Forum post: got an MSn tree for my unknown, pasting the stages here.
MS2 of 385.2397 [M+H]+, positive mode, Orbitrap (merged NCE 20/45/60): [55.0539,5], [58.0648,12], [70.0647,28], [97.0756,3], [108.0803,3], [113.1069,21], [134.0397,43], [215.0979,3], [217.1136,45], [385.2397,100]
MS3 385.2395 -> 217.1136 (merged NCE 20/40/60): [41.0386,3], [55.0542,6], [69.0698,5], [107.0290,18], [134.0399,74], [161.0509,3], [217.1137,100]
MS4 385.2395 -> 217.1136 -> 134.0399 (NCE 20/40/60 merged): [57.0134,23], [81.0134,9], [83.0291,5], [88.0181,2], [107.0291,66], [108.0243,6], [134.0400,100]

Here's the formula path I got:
C22H30FN4O+ -(C9H16N2O)-> C13H14FN2+ -(C5H9N)-> C8H5FN+
formula: C22H29FN4O
smiles: CN1CCN(CC#CCOC2CCN(Cc3ccc(C#N)cc3F)CC2)CC1
